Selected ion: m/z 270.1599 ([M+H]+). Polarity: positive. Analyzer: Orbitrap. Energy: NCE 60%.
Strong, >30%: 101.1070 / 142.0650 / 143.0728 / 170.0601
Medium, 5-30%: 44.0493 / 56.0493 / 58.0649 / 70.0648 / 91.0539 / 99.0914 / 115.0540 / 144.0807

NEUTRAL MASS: 269.1528
FORMULA: C16H19N3O
GROUPS: amide; tertiary amine; benzene ring; pyridine; piperazine
SMILES: C1CN(C)CCN1C(=O)Cc1cccc2ncccc12
